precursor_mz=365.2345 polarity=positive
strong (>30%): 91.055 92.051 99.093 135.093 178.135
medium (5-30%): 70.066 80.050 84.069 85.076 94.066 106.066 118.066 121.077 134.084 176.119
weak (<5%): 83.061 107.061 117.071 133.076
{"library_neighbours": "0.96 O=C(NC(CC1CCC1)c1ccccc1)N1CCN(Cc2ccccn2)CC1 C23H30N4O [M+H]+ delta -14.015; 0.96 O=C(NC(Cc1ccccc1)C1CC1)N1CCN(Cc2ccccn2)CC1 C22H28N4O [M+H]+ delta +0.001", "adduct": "[M+H]+", "neutral_mass": "364.2263", "formula": "C22H28N4O", "groups": "tertiary amine, urea, benzene ring, pyridine, piperazine", "smiles": "O=C(NC(c1ccccc1)C1CCC1)N1CCN(Cc2ccccn2)CC1", "instrument": "Bruker timsTOF Pro 2", "collision_energy": "60 eV"}
